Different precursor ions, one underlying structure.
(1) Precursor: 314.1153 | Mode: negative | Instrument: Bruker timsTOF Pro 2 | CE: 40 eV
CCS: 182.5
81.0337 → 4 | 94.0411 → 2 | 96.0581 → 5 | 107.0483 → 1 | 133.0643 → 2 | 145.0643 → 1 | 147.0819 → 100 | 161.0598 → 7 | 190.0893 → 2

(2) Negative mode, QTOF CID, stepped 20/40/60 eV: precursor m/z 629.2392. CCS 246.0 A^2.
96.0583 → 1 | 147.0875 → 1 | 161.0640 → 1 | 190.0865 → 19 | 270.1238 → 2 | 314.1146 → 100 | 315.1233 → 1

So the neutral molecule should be 315.1226 from 314.1153 as [M-H]-, 315.1232 from 629.2392 as [2M-H]-.
{"formula": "C16H17N3O4", "fragments": "from the [M-H]- precursor, 161.0598 C10H9O2-, 147.0819 C10H11O-, 96.0581 C4H6N3-", "smiles": "Cc1cc2c(cc1C)C(C(=O)Nc1ccn(CC(=O)O)n1)CO2"}
